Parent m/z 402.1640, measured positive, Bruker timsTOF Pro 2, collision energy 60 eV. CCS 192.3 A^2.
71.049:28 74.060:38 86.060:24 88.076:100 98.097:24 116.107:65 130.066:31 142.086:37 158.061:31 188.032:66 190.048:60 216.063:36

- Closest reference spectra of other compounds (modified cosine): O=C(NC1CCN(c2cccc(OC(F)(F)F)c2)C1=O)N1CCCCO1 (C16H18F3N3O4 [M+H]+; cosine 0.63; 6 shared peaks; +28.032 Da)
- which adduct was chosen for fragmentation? [M+H]+
- Formula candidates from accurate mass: C18H22F3N3O4 (+1.2 ppm), C16H27F3NO5P (-2.9 ppm), C23H28ClNOS (-3.2 ppm), C12H27N5O8S (-3.3 ppm), C18H28NO7P (-9.0 ppm); 115 CHNOPSFCl formulas within 10 ppm
- Neutral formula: C18H22F3N3O4
- For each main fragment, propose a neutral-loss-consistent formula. 190.048 C8H7F3NO+, 188.032 C8H5F3NO+, 116.107 C6H14NO+, 88.076 C4H10NO+, 74.060 C3H8NO+
- Substructure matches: lactam, urea, benzene ring, trifluoromethyl
- Structure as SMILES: CCN(C(=O)NC1CCN(c2cccc(OC(F)(F)F)c2)C1=O)C1CCOC1
